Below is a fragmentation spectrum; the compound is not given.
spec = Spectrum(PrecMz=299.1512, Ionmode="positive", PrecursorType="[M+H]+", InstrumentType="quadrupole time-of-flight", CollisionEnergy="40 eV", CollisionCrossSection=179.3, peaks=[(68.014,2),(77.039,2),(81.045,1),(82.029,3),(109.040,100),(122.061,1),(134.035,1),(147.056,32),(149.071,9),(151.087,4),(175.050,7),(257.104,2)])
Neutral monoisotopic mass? 298.1430
Precursor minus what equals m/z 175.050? C7H12N2
Which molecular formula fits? C16H18N4O2
Elucidated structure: COc1ccc(-c2noc(-c3cnn(C(C)C)c3C)n2)cc1
